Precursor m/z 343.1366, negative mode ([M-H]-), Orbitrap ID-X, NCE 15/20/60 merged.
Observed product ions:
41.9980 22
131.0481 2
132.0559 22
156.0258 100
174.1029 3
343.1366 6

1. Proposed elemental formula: C18H18F2N4O
2. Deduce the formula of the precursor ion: C18H17F2N4O-
3. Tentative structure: CCCn1c(CCNC(=O)c2cc(F)cc(F)c2)nc2cccnc21
4. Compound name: 3,5-DIFLUORO-N-(2-{3-PROPYL-3H-IMIDAZO[4,5-B]PYRIDIN-2-YL}ETHYL)BENZAMIDE
